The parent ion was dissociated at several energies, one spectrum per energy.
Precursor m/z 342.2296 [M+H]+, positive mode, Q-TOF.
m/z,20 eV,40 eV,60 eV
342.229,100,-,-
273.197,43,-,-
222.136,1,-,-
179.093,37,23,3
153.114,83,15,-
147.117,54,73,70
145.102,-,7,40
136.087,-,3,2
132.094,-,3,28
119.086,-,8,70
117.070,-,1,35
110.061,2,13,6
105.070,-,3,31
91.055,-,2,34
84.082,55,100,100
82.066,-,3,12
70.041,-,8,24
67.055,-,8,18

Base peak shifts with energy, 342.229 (C19H28N5O+) first, then 84.082 (C5H10N+) at the top of the ramp.
Peak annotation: 273.197 C17H25N2O+, 179.093 C8H11N4O+, 153.114 C7H13N4+, 147.117 C11H15+, 145.102 C11H13+, 132.094 C10H12+, 119.086 C9H11+, 117.070 C9H9+
Write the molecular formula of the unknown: C19H27N5O
Translate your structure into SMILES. Cc1cc(C)c(CCNC(=O)N2CCC(n3cncn3)CC2)c(C)c1
